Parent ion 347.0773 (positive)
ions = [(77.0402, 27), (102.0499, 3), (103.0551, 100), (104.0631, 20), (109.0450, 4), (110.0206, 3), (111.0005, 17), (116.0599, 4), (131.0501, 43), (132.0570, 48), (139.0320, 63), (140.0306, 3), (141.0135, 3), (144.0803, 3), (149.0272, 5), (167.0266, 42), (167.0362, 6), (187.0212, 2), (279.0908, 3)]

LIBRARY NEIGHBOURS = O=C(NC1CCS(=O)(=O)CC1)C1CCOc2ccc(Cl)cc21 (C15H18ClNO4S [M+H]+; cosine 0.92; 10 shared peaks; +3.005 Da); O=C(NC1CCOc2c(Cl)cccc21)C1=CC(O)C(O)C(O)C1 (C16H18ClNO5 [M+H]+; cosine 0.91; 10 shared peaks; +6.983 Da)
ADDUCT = [M+H]+
CANDIDATE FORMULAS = C15H14ClF3N2O2 (+1.3 ppm), C15H19FO4S2 (-2.5 ppm), C13H16ClFN4O2S (+9.7 ppm); 115 CHNOPSFCl formulas within 10 ppm
FORMULA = C15H14ClF3N2O2
SMILES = N#CCCN(CC(F)(F)F)C(=O)C1CCOc2ccc(Cl)cc21
NAME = 6-chloro-N-(2-cyanoethyl)-N-(2,2,2-trifluoroethyl)-3,4-dihydro-2H-1-benzopyran-4-carboxamide
INSTRUMENT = Bruker timsTOF Pro 2
COLLISION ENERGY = 60 eV
CCS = 173.1
